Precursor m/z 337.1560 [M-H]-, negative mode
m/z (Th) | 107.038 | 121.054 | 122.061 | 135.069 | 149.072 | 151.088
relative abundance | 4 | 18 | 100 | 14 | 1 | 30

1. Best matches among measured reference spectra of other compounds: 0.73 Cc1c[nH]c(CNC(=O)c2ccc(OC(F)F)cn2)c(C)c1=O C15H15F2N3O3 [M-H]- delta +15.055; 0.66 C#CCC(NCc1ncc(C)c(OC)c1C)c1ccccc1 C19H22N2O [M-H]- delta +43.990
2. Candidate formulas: C20H22N2O3 (+0.7 ppm), C20H25ClF2 (+5.9 ppm), C18H19FN6 (-6.6 ppm); 44 CHNOPSFCl formulas within 10 ppm
3. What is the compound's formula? C20H22N2O3
4. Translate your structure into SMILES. Cc1cc2occ(CC(=O)NCc3[nH]cc(C)c(=O)c3C)c2cc1C
5. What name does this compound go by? 2-(5,6-dimethyl-1-benzofuran-3-yl)-N-[(3,5-dimethyl-4-oxo-1,4-dihydropyridin-2-yl)methyl]acetamide
6. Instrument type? Bruker timsTOF Pro 2
7. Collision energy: 60 eV
8. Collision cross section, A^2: 188.0
